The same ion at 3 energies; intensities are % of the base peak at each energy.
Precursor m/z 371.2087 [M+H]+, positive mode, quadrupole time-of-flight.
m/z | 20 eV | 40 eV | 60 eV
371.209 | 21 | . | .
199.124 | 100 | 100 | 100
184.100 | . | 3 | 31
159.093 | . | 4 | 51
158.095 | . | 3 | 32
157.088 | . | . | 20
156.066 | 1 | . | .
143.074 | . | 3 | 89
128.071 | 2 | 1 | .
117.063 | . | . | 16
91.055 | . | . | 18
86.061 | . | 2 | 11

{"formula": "C20H26N4O3", "smiles": "CC(=O)N1CC(O)CC1C(=O)NC(C)c1ccc(-n2nc(C)cc2C)cc1"}
